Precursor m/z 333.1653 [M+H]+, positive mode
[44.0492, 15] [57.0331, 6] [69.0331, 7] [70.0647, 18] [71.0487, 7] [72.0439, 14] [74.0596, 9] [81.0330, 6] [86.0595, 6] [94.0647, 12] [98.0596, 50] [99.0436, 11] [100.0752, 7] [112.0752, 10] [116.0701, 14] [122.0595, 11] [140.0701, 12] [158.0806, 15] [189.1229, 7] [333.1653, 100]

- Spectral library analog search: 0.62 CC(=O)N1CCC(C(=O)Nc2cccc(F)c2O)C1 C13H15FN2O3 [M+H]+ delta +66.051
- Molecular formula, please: C14H24N2O7
- Identify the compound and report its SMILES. CNC1C(O)C(NC)C2OC3(O)C(=O)CC(C)OC3OC2C1O
- Compound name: Spectinomycin
- Producer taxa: Streptomyces spectabilis, Streptomyces netropsis, Streptomyces venezuelae
- MS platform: Orbitrap ID-X
- CE: merged NCE 20/45/60
